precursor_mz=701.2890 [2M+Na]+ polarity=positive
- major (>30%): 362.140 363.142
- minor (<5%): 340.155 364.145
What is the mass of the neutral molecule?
339.1495
What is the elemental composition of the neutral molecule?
C18H18FN5O
Instrument:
Bruker timsTOF Pro 2
Energy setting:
60 eV
Collision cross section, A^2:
271.6
